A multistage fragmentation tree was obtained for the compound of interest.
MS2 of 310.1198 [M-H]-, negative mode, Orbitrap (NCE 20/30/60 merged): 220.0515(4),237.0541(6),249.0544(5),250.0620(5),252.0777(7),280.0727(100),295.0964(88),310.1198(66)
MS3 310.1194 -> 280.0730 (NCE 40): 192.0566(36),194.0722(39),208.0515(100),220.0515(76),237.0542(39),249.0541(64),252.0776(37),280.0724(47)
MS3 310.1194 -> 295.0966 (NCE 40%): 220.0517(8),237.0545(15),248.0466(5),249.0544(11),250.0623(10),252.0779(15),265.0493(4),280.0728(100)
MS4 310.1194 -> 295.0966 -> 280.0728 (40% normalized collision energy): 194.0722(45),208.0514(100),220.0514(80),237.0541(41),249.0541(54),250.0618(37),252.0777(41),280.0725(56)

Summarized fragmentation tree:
C17H16N3O3- -(C2H6)-> C15H10N3O3-
C17H16N3O3- -(CH3)-> C16H13N3O3- -(CH3)-> C15H10N3O3-
Question: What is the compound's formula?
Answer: C17H17N3O3
Question: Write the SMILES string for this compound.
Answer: c1(Nc2cc(OC)c(OC)c(OC)c2)ncnc2ccccc12
